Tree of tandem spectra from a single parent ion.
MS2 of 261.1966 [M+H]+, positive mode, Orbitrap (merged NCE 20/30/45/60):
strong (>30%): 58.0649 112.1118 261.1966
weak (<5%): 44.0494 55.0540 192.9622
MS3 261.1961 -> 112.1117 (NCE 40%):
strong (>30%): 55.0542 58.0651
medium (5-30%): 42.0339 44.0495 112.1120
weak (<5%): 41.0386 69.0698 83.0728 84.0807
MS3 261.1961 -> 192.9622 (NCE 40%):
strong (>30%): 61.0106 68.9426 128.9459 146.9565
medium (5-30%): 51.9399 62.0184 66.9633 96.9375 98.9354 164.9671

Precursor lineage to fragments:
C16H25N2O+ -(C9H11NO)-> C7H14N+
Formula	C16H24N2O
Smiles	Cc1cccc(C)c1NC(=O)CN1CCCCCC1
Name	Pincainide
